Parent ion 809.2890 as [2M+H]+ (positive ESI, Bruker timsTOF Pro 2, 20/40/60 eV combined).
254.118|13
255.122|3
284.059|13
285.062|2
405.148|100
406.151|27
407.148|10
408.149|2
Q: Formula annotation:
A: C20H24N2O5S
Q: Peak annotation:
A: 284.059 C12H14NO5S+, 254.118 C16H16NO2+
Q: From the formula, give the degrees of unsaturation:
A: 10
Q: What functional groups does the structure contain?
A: amide, methoxy, sulfonamide, benzene ring, morpholine
Q: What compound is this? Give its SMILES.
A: COc1ccc(S(=O)(=O)N2CCOCC2)cc1C(=O)Nc1cc(C)cc(C)c1
Q: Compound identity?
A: N-(3,5-dimethylphenyl)-2-methoxy-5-(morpholine-4-sulfonyl)benzamide
